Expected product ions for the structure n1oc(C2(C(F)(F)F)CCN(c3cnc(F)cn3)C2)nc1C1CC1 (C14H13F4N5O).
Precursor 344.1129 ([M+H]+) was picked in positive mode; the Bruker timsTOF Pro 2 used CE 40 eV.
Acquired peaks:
68.050	2
89.020	11	C4H3F2+
97.020	2	C4H2FN2+
109.026	28	C4H4F3+
117.015	5
124.031	3	C5H3FN3+
126.047	4	C5H5FN3+
137.021	100
164.062	2	C8H7FN3+
165.070	8
194.053	9
212.044	9
214.059	19	C9H7F3N3+
219.074	5	C9H10F3N2O+
232.050	3
234.065	33	C9H8F4N3+
262.060	5
Collision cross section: 172.2
